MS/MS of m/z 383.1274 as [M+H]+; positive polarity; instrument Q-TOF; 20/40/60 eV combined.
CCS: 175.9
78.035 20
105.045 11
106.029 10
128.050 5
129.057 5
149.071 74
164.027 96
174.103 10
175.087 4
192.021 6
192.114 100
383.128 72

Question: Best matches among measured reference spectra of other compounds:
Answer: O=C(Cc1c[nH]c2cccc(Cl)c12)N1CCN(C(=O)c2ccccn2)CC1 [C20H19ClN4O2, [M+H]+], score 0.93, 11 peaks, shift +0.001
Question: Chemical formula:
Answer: C20H19ClN4O2
Question: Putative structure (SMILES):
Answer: c1c(Cl)ccc2[nH]cc(CC(=O)N3CCN(C(=O)c4ccccn4)CC3)c12
